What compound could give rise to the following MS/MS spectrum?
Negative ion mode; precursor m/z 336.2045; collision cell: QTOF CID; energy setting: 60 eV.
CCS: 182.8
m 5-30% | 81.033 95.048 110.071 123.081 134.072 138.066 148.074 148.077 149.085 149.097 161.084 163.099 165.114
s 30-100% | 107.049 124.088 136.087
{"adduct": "[M-H]-", "formula": "C16H27N5O3", "groups": "amide; tertiary amine; morpholine", "smiles": "CCCc1n[nH]c(C2CN(CC(=O)NCC3CCOC3)CCO2)n1"}
